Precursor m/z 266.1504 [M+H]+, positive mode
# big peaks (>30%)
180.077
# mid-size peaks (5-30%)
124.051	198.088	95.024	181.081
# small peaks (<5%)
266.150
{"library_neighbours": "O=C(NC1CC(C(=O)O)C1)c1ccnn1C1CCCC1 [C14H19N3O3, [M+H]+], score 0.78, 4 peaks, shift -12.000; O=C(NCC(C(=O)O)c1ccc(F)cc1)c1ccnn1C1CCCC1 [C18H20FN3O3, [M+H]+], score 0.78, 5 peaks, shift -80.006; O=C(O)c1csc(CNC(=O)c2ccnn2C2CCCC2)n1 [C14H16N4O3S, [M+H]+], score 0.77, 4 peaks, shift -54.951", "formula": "C13H19N3O3", "fragments": "198.088 C8H12N3O3+; 180.077 C8H10N3O2+; 124.051 C5H6N3O+", "smiles": "C(NC(=O)c1ccnn1C1CCCC1)C(C)C(=O)O", "instrument": "Bruker timsTOF Pro 2", "collision_energy": "20 eV", "ccs": "164.0"}
